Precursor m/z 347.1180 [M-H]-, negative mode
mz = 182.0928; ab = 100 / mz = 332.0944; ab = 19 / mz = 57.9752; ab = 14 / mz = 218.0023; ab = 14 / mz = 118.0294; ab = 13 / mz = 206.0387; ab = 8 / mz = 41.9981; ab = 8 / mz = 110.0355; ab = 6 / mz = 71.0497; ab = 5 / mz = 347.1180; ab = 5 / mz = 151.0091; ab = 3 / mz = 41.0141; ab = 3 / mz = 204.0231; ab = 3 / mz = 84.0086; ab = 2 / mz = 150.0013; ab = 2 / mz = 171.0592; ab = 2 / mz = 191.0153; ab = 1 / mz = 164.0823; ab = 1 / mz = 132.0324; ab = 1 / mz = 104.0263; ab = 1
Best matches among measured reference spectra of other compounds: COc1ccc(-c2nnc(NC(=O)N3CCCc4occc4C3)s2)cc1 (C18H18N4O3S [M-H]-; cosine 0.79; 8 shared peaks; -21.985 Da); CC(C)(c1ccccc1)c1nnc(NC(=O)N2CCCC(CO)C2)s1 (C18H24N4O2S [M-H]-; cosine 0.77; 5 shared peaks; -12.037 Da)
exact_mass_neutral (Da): 348.1256
Determine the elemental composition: C16H20N4O3S
Assigned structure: c1(OC)ccc(-c2nnc(NC(=O)N3CC(O)C(C)(C)C3)s2)cc1
Common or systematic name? 4-hydroxy-N-[5-(4-methoxyphenyl)-1,3,4-thiadiazol-2-yl]-3,3-dimethylpyrrolidine-1-carboxamide
Instrument: Orbitrap ID-X
CE: NCE 45%
